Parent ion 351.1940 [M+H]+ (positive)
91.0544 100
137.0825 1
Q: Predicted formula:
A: C19H22N6O
Q: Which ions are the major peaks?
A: 91.0544 C7H7+
Q: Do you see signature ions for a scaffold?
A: 91.0544 = benzyl/tropylium
Q: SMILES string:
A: Cc1nc(C2CCCCN2C(=O)c2cnn(Cc3ccccc3)c2)n[nH]1
Q: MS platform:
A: Bruker timsTOF Pro 2
Q: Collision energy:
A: 60 eV
Q: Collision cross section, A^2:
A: 189.1
